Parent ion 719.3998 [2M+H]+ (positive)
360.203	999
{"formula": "C18H25N5O3", "instrument": "Bruker timsTOF Pro 2", "collision_energy": "20 eV", "ccs": "265.4"}
